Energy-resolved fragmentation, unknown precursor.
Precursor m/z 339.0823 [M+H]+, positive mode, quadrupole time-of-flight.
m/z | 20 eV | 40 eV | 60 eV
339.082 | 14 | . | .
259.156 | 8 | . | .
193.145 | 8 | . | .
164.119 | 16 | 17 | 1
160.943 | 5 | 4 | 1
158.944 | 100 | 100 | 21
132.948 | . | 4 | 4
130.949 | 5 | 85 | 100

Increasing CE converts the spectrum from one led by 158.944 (C5H4BrO+) to one led by 130.949 (C4H4Br+).
Major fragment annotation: 164.119 C9H14N3+; 158.944 C5H4BrO+; 130.949 C4H4Br+. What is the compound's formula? C14H19BrN4O. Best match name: N-[(5-bromofuran-2-yl)methyl]-2-(propan-2-yl)-5H,6H,7H,8H-[1,2,4]triazolo[1,5-a]pyridin-8-amine. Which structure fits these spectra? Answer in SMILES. CC(C)c1nc2n(n1)CCCC2NCc1ccc(Br)o1.
